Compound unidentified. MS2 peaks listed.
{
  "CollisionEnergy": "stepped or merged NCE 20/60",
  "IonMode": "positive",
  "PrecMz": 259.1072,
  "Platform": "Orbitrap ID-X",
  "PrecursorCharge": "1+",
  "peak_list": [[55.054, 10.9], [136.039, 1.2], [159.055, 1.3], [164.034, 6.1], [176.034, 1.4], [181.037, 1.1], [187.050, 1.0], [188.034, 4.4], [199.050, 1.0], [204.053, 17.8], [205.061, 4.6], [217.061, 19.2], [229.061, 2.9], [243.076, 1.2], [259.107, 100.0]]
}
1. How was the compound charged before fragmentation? [M+H]+
2. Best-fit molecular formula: C14H14N2O3
3. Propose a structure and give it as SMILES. O=C(O)c1ccc2c(=O)n3c(nc2c1)CCCCC3
